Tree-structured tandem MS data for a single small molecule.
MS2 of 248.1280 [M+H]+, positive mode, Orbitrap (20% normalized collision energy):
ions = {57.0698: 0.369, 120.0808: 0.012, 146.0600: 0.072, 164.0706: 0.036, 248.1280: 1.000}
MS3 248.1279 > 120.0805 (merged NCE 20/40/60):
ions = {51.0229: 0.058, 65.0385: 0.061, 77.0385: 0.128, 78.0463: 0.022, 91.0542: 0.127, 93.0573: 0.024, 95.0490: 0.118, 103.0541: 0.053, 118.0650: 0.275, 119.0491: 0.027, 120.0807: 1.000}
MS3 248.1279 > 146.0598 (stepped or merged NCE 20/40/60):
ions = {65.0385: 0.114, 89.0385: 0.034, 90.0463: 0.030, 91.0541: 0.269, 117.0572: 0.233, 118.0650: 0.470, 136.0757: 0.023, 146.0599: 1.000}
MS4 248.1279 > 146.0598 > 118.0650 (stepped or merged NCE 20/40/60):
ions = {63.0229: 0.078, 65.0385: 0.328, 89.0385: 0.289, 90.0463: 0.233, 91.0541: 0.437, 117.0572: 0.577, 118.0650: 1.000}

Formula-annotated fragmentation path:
C14H18NO3+ -(C6H8O3)-> C8H10N+
C14H18NO3+ -(C5H10O2)-> C9H8NO+ -(CO)-> C8H8N+
FORMULA	C14H17NO3
NAME	1-(2,2-dimethylpropanoyl)-2,3-dihydro-1H-indole-5-carboxylic acid
SMILES	C1CN(C(=O)C(C)(C)C)c2ccc(C(=O)O)cc21
